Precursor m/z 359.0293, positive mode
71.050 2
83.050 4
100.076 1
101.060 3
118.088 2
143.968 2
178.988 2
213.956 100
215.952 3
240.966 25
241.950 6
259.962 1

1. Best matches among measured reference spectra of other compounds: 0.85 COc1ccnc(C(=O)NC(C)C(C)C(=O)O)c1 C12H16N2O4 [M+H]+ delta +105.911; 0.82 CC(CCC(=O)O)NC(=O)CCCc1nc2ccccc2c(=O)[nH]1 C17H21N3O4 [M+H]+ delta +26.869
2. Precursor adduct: [M+H]+
3. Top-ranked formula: C14H15ClN2O3S2
4. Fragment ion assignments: 241.950 C9H5ClNOS2+; 240.966 C9H6ClN2S2+; 213.956 C8H5ClNS2+; 101.060 C5H9O2+; 83.050 C5H7O+
5. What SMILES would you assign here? O=C(Cc1csc(-c2ccc(Cl)s2)n1)NC1(CO)CCOC1
6. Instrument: Bruker timsTOF Pro 2
7. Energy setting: 40 eV
8. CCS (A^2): 182.5
